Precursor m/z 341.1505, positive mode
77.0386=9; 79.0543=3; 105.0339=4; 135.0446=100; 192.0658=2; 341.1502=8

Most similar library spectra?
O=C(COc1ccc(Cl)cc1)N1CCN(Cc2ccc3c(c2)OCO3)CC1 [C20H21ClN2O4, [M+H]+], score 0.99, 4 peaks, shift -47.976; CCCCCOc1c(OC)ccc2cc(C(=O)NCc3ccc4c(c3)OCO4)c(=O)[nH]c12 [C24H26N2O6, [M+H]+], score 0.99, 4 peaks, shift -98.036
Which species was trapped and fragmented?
[M+H]+
Formula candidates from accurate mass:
C19H20N2O4 (+2.7 ppm), C17H25FN2S2 (-3.2 ppm), C10H25N6O3PS (-4.2 ppm), C13H21N6O3P (+5.7 ppm), C14H26F2N2OS2 (-6.6 ppm); 63 CHNOPSFCl formulas within 10 ppm
Composition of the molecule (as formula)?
C19H20N2O4
Precursor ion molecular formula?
C19H21N2O4+
Determine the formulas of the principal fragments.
135.0446 C8H7O2+; 105.0339 C7H5O+; 79.0543 C6H7+; 77.0386 C6H5+
SMILES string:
c1cccc2c1CC(CNC(=O)N(C)Cc1ccc3c(c1)OCO3)O2
Instrument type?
Bruker timsTOF Pro 2
Energy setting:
20/40/60 eV combined
CCS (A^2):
176.9
